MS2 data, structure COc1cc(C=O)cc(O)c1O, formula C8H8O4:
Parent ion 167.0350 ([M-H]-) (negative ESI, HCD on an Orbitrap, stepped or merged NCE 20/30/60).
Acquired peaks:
| m/z | rel. int. |
|---|---|
| 124.016 | 9 |
| 152.011 | 100 |
| 167.034 | 33 |
